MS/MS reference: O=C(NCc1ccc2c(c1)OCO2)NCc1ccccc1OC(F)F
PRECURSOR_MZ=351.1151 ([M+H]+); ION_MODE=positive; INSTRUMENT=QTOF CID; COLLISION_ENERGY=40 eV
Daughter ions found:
m/z: 77.039; 79.054; 105.034; 107.049; 134.061; 135.045
Rel. Int.: 51; 28; 22; 115; 36; 1000
ion: C6H5+; C6H7+; C7H5O+; C7H7O+; C8H8NO+; C8H7O2+
Collision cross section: 174.5
